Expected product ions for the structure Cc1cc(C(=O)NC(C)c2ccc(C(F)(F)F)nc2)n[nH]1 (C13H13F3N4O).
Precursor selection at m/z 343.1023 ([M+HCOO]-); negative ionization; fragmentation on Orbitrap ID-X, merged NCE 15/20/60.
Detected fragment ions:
STRONG, over 30%: 146.022, 297.098
MEDIUM, 5 to 30%: 81.046, 142.087
WEAK, up to 5%: 41.998, 65.014, 200.020, 210.075
